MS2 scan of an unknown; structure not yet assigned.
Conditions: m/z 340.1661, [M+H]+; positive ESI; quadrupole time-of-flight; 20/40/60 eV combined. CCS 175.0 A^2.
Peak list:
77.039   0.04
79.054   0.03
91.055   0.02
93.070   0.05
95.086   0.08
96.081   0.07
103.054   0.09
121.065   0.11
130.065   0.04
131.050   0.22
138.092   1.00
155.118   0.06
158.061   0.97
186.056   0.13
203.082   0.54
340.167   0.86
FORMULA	C19H21N3O3
SMILES	O=C1CC2(NC(=O)Cc3cc4ccccc4c(=O)[nH]3)CCCCC2N1
